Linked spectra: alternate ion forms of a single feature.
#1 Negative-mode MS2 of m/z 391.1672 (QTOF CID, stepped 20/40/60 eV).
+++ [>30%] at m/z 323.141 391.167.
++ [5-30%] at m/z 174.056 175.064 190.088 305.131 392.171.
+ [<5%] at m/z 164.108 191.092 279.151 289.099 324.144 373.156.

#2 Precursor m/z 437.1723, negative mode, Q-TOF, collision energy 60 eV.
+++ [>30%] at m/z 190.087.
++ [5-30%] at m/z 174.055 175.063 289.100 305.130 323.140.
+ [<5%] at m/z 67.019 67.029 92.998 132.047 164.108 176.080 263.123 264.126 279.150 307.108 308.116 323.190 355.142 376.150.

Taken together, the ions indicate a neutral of 392.1745 from 391.1672 as [M-H]-; 392.1741 from 437.1723 as [M+HCOO]-.
1. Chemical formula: C23H24N2O4
2. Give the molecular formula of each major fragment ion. from the [M-H]- precursor, 323.141 C19H19N2O3-; 305.131 C19H17N2O2-; 190.088 C11H12NO2-; 175.064 C10H9NO2-; 174.056 C10H8NO2-
3. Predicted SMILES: Cc1ccc(C(=O)Nc2cc(C(C)(C)C)ccc2O)cc1NC(=O)c1ccco1
